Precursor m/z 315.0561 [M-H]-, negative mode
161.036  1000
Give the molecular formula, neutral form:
C14H12N4O3S
Which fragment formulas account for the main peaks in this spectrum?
161.036 C8H5N2O2-
Groups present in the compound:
amide; benzene ring; thiazole
Candidate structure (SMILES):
CC(=O)Nc1nc(Cn2c(-c3ccccc3)noc2=O)cs1
Instrument:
Bruker timsTOF Pro 2
Energy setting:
40 eV
Collision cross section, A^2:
168.8
